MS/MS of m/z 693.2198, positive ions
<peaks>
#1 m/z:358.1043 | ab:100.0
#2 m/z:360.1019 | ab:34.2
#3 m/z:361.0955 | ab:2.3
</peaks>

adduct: [2M+Na]+
formula: C15H18ClN5O2
instrument: Bruker timsTOF Pro 2
collision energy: 40 eV
ccs: 250.1
